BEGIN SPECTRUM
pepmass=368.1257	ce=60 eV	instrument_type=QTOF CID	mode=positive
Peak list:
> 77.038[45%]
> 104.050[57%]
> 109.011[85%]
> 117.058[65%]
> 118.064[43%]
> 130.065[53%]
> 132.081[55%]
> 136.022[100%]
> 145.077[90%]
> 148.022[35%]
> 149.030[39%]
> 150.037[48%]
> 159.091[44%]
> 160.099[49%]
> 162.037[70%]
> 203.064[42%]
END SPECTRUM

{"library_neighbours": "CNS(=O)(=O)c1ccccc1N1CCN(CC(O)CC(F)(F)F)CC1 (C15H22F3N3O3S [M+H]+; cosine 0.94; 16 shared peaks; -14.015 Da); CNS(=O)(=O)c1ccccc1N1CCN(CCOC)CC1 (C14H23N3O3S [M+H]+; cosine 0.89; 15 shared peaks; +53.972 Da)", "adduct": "[M+H]+", "formula": "C14H20F3N3O3S", "precursor_ion": "C14H21F3N3O3S+", "fragments": "160.099 C10H12N2+; 150.037 C8H8NS+; 136.022 C7H6NS+; 132.081 C9H10N+; 130.065 C9H8N+; 117.058 C8H7N+; 104.050 C7H6N+; 77.038 C6H5+", "smiles": "NS(=O)(=O)c1ccccc1N1CCN(CC(O)CC(F)(F)F)CC1"}
